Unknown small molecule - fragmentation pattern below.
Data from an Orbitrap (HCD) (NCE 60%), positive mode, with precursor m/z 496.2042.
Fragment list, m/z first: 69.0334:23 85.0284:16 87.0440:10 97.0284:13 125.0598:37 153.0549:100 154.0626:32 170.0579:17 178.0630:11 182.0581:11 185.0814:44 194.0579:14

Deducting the [M+NH4]+ adduct from the precursor gives 496.2042 - 18.0338 = 478.1704 Da.
Formula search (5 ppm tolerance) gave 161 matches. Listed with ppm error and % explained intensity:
C27H24F2N2O4 -0.1 ppm, 100%
C14H26N10O7S -0.6 ppm, 100%
C17H22F4N8O4 +0.8 ppm, 100%
C21H26N4O9 +0.8 ppm, 100%
C20H30O13 +3.6 ppm, 100%
Coverage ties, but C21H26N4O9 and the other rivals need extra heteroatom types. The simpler C20H30O13 is right (+3.6 ppm; RDBE 6).
Breaking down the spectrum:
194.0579 C10H10O4+, loss of C10H24NO9
185.0814 C9H13O4+, loss of C11H21NO9
170.0579 C8H10O4+, loss of C12H24NO9
154.0626 C8H10O3+, loss of C12H24NO10
153.0549 C8H9O3+, loss of C12H25NO10
125.0598 C7H9O2+, loss of C13H25NO11
97.0284 C5H5O2+, loss of C15H29NO11
85.0284 C4H5O2+, loss of C16H29NO11
69.0334 C4H5O+, loss of C16H29NO12
Assign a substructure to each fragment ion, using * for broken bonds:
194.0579 *C(*)Oc1cc(OC)c(OC)c(OC)c1
185.0814 *Oc1cc(OC)c(OC)c(OC)c1
Best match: Kelampayoside A (C20H30O13), SMILES COc1cc(OC2OC(COC3OCC(O)(CO)C3O)C(O)C(O)C2O)cc(OC)c1OC
The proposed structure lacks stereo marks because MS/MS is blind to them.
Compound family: Carbohydrates and carbohydrate conjugates
